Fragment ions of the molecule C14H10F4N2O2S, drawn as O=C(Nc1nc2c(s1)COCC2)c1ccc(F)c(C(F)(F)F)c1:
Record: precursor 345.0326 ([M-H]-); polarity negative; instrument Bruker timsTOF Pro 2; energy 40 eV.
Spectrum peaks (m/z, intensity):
	126.002	5 = C5H4NOS-
	150.997	100 = C6H3N2OS-
	230.023	9
	231.019	78
	272.015	10
	281.034	26
	288.010	3 = C12H6F4NOS-
	315.022	90 = C13H7F4N2OS-
Collision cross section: 184.5
